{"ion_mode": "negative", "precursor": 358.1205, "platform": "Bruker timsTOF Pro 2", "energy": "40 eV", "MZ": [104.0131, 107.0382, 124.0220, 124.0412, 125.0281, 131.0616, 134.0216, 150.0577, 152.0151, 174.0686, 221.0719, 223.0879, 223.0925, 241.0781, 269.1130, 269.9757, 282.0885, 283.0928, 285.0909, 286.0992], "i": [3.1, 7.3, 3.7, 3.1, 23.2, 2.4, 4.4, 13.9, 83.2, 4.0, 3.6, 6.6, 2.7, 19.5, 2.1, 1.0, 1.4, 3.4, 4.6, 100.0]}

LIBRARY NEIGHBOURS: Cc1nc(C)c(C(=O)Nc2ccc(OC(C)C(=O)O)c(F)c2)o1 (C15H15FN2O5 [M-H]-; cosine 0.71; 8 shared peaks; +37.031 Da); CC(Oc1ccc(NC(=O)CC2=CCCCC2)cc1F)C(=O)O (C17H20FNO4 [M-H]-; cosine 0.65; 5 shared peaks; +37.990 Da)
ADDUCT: [M-H]-
CANDIDATE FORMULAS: C10H19F6N3O4 (-0.6 ppm), C18H18FN3O4 (-1.0 ppm), C13H27ClFN3OS2 (+2.7 ppm), C9H17F4N9S (+3.9 ppm), C18H21N3O3S (-7.2 ppm); 85 CHNOPSFCl formulas within 10 ppm
FORMULA: C18H18FN3O4
SMILES: CC(Oc1ccc(NC(=O)C2CCc3ncncc3C2)cc1F)C(=O)O
NAME: 2-[2-fluoro-4-(5,6,7,8-tetrahydroquinazoline-6-amido)phenoxy]propanoic acid
